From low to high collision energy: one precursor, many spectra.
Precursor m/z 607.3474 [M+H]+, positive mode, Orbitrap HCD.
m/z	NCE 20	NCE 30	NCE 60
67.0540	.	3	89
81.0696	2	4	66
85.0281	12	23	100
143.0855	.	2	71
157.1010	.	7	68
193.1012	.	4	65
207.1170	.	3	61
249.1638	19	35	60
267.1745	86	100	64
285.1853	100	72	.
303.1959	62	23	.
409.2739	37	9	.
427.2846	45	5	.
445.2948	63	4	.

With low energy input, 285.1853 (C19H25O2+) is the prominent product ion; with high energy input, 85.0281 (C4H5O2+) is.
1. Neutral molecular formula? C33H50O10
2. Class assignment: Lipids and lipid-like molecules > Steroids and steroid derivatives > Steroidal glycosides
3. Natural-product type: Terpenoids / Steroids
4. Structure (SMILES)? C=C(CCC1=C(C)C2C(CC3C4CC=C5CC(O)CC(O)C5(C)C4C(O)CC32C)O1)COC1OC(CO)C(O)C(O)C1O
5. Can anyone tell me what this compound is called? (1beta,3beta,9xi,11alpha,14xi)-1,3,11-Trihydroxyfurosta-5,20(22),25-trien-27-yl beta-D-glucopyranoside
